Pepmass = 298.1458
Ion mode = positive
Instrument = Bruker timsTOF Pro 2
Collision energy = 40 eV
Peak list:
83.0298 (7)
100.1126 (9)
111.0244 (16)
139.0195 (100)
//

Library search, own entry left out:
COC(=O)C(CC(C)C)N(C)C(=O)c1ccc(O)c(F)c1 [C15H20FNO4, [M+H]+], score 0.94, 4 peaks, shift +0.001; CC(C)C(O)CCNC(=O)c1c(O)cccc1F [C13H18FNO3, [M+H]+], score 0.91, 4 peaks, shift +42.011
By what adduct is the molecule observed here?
[M+H]+
Theoretical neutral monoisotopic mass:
297.1376
Give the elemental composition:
C15H20FNO4
Fragment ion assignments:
139.0195 C7H4FO2+; 111.0244 C6H4FO+; 100.1126 C6H14N+; 83.0298 C5H4F+
Name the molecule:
methyl 2-[(3-fluoro-4-hydroxyphenyl)formamido]-4-methylhexanoate
Q: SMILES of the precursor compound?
C(C)C(C)CC(NC(=O)c1ccc(O)c(F)c1)C(=O)OC
